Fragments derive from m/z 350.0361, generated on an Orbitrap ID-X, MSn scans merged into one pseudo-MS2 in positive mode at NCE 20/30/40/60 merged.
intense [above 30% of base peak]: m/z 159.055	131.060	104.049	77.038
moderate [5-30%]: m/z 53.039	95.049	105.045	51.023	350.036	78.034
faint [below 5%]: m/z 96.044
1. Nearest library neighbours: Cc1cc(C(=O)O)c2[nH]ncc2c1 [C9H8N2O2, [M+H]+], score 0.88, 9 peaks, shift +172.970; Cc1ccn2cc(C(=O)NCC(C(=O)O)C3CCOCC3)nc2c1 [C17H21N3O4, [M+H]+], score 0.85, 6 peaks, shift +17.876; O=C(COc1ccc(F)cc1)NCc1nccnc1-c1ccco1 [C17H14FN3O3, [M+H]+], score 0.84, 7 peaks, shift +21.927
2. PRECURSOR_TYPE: [M+H]+
3. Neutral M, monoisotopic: 349.0288
4. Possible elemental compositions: C15H12ClN3O3S (+0.1 ppm), C10H7ClF3N7O2 (-3.9 ppm), C16H4F5N3O (+3.9 ppm); 57 CHNOPSFCl formulas within 5 ppm
5. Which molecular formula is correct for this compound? C15H12ClN3O3S
6. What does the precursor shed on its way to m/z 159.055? C6H6ClNO2S
7. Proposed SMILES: O=S(=O)(NCc1nccnc1-c1ccco1)c1ccccc1Cl
